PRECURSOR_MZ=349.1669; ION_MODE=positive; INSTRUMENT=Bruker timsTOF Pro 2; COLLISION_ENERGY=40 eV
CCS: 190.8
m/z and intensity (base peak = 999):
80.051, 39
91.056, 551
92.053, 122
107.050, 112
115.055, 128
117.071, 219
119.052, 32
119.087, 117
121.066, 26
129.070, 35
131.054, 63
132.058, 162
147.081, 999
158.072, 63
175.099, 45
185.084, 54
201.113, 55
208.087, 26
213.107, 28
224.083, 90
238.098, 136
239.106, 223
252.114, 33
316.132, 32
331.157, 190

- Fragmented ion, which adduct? [M+H]+
- Exact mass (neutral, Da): 348.1586
- Which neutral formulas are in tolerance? C20H20N4O2 (+2.9 ppm), C14H27F3O4S (+4.0 ppm), C15H28F4S2 (+7.9 ppm), C12H27F2N2O5P (-8.4 ppm), C12H27ClF2N4OS (+9.8 ppm); 60 CHNOPSFCl formulas within 10 ppm
- Based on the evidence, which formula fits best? C20H20N4O2
- Fragment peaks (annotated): 331.157 C20H19N4O+, 147.081 C10H11O+, 132.058 C7H6N3+, 117.071 C9H9+, 91.056 C7H7+
- Canonical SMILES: COc1cccc(C2(C(=O)Nc3ccn(Cc4ccncc4)n3)CC2)c1
